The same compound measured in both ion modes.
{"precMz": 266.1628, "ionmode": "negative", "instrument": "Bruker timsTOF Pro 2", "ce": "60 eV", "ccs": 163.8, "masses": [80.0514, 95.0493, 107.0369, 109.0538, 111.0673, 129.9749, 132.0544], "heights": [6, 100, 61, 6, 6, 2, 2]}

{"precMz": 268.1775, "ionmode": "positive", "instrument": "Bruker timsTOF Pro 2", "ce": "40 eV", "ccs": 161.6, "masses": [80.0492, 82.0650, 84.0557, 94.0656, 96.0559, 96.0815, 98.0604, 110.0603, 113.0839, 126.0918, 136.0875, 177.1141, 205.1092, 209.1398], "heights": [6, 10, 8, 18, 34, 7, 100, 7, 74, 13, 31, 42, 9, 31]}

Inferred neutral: 267.1701 from 266.1628 as [M-H]-, 267.1702 from 268.1775 as [M+H]+
Q: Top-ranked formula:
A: C12H21N5O2
Q: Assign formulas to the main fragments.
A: from the [M+H]+ precursor, 177.1141 C9H13N4+; 136.0875 C7H10N3+; 113.0839 C4H9N4+; 98.0604 C5H8NO+; 96.0559 C4H6N3+
Q: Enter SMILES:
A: CNC(=O)C1(COC)CCCN1Cc1nc(C)n[nH]1
